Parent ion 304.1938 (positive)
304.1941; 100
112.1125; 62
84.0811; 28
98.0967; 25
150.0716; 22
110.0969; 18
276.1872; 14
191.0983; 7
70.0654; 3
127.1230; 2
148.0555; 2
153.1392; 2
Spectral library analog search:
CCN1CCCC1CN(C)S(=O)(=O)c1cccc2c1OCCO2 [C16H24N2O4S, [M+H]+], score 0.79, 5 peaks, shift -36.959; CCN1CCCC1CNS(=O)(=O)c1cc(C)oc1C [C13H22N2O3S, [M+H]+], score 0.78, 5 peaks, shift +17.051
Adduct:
[M+H]+
Which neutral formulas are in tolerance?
C16H22FN5 (+2.0 ppm), C10H24F3N5O2 (-5.6 ppm), C15H26FNO4 (+6.4 ppm), C11H25N7OS (+7.9 ppm), C13H26FN5S (-9.1 ppm); 8 CHNOPSFCl formulas within 10 ppm
Which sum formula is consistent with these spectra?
C16H22FN5
What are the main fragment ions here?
112.1125 C7H14N+; 98.0967 C6H12N+; 84.0811 C5H10N+
Are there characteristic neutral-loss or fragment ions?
84.0811 = tetrahydropyridinium (piperidine type)
Q: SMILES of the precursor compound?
CC1CC(NCc2cn(-c3ccc(F)cc3)nn2)CCN1C
Structure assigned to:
N-{[1-(4-fluorophenyl)-1H-1,2,3-triazol-4-yl]methyl}-1,2-dimethylpiperidin-4-amine
MS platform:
Bruker timsTOF Pro 2
Which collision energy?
20 eV
CCS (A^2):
174.3
